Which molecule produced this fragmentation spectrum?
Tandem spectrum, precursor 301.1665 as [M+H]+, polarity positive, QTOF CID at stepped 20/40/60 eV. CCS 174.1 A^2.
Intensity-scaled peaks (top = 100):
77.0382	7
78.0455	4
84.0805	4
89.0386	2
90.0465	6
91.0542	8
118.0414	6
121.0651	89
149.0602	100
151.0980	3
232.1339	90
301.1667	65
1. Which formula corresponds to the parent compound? C16H20N4O2
2. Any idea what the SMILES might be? COC(=O)c1ccc(CN2CCCCC2c2nnc[nH]2)cc1
